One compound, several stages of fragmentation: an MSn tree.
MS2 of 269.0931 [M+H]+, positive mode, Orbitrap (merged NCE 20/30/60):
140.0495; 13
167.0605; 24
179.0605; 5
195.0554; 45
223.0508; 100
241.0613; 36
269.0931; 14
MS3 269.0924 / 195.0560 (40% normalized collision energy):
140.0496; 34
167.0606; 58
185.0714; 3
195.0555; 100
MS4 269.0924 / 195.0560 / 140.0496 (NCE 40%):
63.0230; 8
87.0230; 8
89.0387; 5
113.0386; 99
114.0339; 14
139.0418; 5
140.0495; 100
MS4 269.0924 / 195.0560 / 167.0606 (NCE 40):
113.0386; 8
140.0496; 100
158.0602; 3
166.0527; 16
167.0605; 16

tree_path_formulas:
C15H13N2O3+, minus C3H6O2 gives C12H7N2O+, minus C2HNO gives C10H6N+
C15H13N2O3+, minus C3H6O2 gives C12H7N2O+, minus CO gives C11H7N2+
Q: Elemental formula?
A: C15H12N2O3
Q: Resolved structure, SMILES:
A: c12ncccc1ccc1c(=O)c(C(=O)OCC)c[nH]c12
